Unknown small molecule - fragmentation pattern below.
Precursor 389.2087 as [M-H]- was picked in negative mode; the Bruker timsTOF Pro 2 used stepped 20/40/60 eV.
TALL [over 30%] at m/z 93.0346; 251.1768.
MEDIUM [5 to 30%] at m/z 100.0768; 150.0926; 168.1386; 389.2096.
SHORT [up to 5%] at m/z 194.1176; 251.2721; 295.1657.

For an [M-H]- ion, the uncharged species has mass 389.2087 + 1.0073 = 390.2160 Da.
formula_candidates=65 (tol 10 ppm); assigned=C21H30N2O5; error=+1.3 ppm; rdbe=8
How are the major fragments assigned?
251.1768 C14H23N2O2-, loss of C7H6O3
168.1386 C10H18NO-, loss of C11H11NO4
150.0926 C9H12NO-, loss of C12H17NO4
100.0768 C5H10NO-, loss of C16H19NO4
93.0346 C6H5O-, loss of C15H24N2O4
Confirmed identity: 2-{[1-(2,2-dimethylpropanoyl)piperidin-4-yl]formamido}-2-methyl-3-phenoxypropanoic acid, C21H30N2O5, CC(C)(C)C(=O)N1CCC(C(=O)NC(C)(COc2ccccc2)C(=O)O)CC1
A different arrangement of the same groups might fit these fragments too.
